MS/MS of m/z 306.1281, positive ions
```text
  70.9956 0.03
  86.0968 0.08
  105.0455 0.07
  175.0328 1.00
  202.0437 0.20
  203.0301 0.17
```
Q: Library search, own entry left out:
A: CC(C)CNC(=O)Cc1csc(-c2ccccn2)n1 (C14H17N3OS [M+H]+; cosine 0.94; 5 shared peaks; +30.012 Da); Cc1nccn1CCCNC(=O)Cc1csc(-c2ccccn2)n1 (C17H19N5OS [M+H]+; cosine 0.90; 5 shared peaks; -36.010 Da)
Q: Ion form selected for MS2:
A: [M+H]+
Q: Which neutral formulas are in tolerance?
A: C10H22F3N3S2 (+0.3 ppm), C12H20FN3O3S (-0.4 ppm), C15H19N3O2S (+3.4 ppm), C12H23ClF3NS (+5.4 ppm), C12H17F2N3O4 (+6.9 ppm); 42 CHNOPSFCl formulas within 10 ppm
Q: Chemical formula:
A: C15H19N3O2S
Q: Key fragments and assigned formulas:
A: 202.0437 C10H8N3S+, 175.0328 C9H7N2S+, 86.0968 C5H12N+
Q: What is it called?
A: N-(2-hydroxypentan-3-yl)-2-[2-(pyridin-2-yl)-1,3-thiazol-4-yl]acetamide
Q: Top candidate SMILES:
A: CCC(NC(=O)Cc1csc(-c2ccccn2)n1)C(C)O
Q: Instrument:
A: Bruker timsTOF Pro 2
Q: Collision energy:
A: 40 eV
